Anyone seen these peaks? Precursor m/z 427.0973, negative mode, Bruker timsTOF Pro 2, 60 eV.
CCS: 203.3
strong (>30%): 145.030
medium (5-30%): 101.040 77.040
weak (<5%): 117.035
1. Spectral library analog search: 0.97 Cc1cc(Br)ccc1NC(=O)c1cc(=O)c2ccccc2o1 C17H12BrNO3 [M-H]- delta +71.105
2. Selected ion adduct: [M-H]-
3. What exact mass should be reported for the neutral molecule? 428.1042
4. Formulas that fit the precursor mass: C29H16O4 (-0.7 ppm), C16H19Cl2FN8O (+0.7 ppm), C21H20N2O6S (+0.9 ppm), C16H24Cl2F2N4OS (+7.0 ppm), C21H18ClF5N2 (-7.7 ppm); 274 CHNOPSFCl formulas within 10 ppm
5. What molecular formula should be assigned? C21H20N2O6S
6. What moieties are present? amide, sulfonamide, benzene ring, morpholine
7. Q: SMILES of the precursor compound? Cc1ccc(NC(=O)c2cc(=O)c3ccccc3o2)cc1S(=O)(=O)N1CCOCC1
